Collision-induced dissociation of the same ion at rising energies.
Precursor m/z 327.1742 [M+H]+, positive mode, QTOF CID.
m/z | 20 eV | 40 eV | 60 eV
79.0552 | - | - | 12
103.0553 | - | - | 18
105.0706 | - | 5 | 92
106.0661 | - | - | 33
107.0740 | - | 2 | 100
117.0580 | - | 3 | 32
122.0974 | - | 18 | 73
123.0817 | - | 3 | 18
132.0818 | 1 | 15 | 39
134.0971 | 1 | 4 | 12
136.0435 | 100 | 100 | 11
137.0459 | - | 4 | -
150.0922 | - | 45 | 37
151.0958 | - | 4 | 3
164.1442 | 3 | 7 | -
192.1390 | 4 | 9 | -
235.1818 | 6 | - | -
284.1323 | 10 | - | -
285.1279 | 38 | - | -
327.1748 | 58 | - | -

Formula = C16H26N2O3S
Smiles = CCS(=O)(=O)N(C)CC(=O)N(c1cc(C)ccc1C)C(C)C
